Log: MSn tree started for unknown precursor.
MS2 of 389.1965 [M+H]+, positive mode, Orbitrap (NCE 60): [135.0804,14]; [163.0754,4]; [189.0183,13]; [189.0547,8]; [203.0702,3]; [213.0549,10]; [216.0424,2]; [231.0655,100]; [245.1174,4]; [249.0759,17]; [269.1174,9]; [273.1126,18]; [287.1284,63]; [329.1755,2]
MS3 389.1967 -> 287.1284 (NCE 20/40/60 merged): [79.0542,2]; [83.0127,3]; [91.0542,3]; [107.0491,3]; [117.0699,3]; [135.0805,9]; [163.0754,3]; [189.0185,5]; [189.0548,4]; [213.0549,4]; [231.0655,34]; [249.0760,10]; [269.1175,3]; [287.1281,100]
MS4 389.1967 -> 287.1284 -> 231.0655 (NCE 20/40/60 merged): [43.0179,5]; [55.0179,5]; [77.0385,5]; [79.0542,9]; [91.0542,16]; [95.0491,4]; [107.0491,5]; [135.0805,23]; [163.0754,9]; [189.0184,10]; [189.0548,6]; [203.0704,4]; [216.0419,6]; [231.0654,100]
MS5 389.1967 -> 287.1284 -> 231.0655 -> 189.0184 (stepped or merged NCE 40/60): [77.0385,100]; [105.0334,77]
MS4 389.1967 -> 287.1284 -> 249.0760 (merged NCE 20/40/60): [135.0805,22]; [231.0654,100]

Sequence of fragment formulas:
C22H29O6+ -(C5H10O2)-> C17H19O4+ -(C4H8)-> C13H11O4+ -(C3H6)-> C10H5O4+
Formula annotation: C22H28O6
Identify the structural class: Organoheterocyclic compounds > Benzopyrans > 1-benzopyrans
Which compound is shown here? Calolongic acid
Suggested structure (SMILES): C1(=O)c2c(O)c(C(CCC)CC(=O)O)c3c(c2OC(C)C1C)C=CC(C)(C)O3
What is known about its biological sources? Calophyllum recedens, Calophyllum pinetorum, among others
